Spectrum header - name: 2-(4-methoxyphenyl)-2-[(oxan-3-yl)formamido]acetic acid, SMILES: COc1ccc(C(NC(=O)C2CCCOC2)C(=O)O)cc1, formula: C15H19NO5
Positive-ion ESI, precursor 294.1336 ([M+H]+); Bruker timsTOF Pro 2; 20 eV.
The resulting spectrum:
mz,intensity,formula
248.129,42,C14H18NO3+
165.055,999,C9H9O3+
137.060,73,C8H9O2+
136.076,53,C8H10NO+
113.060,41,C6H9O2+
